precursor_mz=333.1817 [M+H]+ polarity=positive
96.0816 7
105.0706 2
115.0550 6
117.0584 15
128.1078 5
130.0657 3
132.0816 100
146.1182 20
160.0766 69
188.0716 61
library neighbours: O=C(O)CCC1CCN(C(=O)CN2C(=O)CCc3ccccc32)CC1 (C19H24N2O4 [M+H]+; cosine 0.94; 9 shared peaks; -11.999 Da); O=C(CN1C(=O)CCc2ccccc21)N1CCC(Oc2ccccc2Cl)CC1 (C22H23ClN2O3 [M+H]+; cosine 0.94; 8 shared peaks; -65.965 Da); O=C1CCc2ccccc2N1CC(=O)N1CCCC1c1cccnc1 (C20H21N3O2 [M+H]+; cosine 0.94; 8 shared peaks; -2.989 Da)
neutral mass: 332.1736
formula: C18H24N2O4
precursor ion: C18H25N2O4+
smiles: COCC1(O)CCN(C(=O)CN2C(=O)CCc3ccccc32)CC1
instrument: Bruker timsTOF Pro 2
collision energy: 20/40/60 eV combined
ccs: 178.8
